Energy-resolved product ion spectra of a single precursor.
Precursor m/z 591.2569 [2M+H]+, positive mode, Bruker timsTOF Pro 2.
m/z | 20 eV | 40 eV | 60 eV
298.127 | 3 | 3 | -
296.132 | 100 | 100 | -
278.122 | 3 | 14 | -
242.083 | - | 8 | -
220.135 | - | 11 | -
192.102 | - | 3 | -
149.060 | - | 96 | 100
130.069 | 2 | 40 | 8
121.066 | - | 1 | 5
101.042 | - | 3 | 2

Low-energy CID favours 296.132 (C15H22NO3S+), whereas high-energy CID favours 149.060 (C9H9O2+).
Which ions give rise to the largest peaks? 296.132 C15H22NO3S+; 278.122 C15H20NO2S+; 220.135 C13H18NO2+; 149.060 C9H9O2+; 130.069 C6H12NS+. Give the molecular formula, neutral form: C15H21NO3S. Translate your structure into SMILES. CCOc1cccc(C(=O)N2CCC(C)S(=O)CC2)c1. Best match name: 4-(3-ethoxybenzoyl)-7-methyl-1lambda4,4-thiazepan-1-one.
